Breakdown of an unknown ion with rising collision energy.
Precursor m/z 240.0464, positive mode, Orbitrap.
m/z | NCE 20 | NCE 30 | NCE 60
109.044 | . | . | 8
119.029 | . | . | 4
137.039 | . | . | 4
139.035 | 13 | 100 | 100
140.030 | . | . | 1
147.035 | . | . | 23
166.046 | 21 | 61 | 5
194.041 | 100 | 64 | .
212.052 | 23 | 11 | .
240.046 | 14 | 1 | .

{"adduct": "[M+H]+", "formula": "C11H7F2NO3", "smiles": "O=C(O)Cc1coc(-c2ccc(F)c(F)c2)n1"}
